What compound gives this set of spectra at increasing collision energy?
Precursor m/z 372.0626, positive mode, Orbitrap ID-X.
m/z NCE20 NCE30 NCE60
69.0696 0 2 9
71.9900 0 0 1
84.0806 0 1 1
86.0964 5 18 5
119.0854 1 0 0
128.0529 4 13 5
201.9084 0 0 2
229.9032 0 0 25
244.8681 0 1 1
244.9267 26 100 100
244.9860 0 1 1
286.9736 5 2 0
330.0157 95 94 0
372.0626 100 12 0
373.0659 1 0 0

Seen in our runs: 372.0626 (C16H23BrNO2S+) tops the low-energy scan, 244.9267 (C8H6BrO2S+) tops the high-energy scan.
1. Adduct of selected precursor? [M+H]+
2. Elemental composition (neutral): C16H22BrNO2S
3. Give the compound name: (3-bromo-5-methoxy-4-propan-2-yloxyphenyl)-piperidin-1-ylmethanethione
4. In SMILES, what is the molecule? COc1cc(C(=S)N2CCCCC2)cc(Br)c1OC(C)C
